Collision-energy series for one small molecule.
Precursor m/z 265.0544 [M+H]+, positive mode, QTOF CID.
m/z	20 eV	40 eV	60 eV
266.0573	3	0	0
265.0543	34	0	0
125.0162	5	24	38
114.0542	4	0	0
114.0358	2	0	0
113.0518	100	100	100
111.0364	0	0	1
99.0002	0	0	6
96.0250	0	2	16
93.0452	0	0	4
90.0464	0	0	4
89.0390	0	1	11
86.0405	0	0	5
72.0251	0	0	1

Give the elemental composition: C13H10ClFN2O
Name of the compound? 2-(2-chlorophenyl)-N-(3-fluoropyridin-4-yl)acetamide
Write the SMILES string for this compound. c1(NC(=O)Cc2ccccc2Cl)ccncc1F
